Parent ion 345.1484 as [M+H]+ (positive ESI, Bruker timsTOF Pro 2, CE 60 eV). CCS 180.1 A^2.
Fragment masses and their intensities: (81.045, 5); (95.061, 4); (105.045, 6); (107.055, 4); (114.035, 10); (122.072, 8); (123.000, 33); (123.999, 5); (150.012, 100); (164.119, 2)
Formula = C18H21ClN4O
Smiles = CC(C)n1cc(C2OCCC2NCc2ccc(C#N)cc2Cl)cn1
